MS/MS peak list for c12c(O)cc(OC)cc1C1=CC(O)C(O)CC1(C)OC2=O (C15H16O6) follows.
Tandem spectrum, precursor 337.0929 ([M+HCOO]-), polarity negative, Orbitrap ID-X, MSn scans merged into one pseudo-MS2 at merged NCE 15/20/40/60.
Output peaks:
291.0859 999 C15H15O6-
44.9978 418 CHO2-
248.0679 84 C13H12O5-
203.0346 80 C11H7O4-
276.0625 42 C14H12O6-
161.0244 36 C9H5O3-
218.0578 35 C12H10O4-
214.0631 32 C13H10O3-
185.0605 31 C12H9O2-
190.0269 26 C10H6O4-
189.0192 21 C10H5O4-
